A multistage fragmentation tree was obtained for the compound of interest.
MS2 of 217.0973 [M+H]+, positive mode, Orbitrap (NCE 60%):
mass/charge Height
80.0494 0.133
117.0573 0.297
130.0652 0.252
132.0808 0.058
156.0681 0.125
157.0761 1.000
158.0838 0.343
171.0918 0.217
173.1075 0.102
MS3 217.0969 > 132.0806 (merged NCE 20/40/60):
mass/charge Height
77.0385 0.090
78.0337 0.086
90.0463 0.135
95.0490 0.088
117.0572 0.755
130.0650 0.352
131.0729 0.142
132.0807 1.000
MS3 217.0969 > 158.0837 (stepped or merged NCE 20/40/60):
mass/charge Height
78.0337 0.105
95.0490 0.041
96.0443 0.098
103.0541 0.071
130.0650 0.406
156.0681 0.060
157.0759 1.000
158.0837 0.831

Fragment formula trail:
C12H13N2O2+ -(C2H3O2)-> C10H10N2+
Q: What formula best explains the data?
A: C12H12N2O2
Q: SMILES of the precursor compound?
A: Cc1cc(C(=O)O)c(C)n1-c1cccnc1
